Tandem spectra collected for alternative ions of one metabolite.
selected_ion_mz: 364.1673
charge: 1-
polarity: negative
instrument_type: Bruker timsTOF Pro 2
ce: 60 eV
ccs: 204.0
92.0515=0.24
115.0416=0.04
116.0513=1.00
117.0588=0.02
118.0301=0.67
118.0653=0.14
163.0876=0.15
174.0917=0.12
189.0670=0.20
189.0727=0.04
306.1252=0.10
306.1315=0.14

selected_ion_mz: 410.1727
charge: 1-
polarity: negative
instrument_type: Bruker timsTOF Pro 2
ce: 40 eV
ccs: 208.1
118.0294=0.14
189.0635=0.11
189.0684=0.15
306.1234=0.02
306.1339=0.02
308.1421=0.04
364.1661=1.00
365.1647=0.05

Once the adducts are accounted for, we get 365.1746 from 364.1673 as [M-H]-; 365.1745 from 410.1727 as [M+HCOO]-.
Which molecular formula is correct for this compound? C21H23N3O3. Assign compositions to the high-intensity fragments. from the [M+HCOO]- precursor, 364.1661 C21H22N3O3-, 308.1421 C18H18N3O2-, 189.0684 C10H9N2O2-, 118.0294 C7H4NO-. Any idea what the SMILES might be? CCNC(=O)c1cccc(NC(=O)c2ccc3c(c2)CCN3C(=O)CC)c1.
